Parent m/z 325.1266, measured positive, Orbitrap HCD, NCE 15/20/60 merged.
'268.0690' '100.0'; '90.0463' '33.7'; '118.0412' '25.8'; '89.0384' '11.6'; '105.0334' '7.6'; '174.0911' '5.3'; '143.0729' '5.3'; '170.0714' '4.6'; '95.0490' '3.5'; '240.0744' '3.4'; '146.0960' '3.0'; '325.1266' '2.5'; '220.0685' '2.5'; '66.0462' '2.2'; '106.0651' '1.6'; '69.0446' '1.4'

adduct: [M+H]+
candidate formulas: C15H15F3N4O (-1.5 ppm), C11H21ClN4O5 (-2.2 ppm), C17H19ClF2N2 (-3.6 ppm), C16H20O7 (-4.9 ppm); 29 CHNOPSFCl formulas within 5 ppm
formula: C15H15F3N4O
rdbe: 9
smiles: Nc1cn(Cc2ccc(C(=O)NC3CC3)cc2)nc1C(F)(F)F
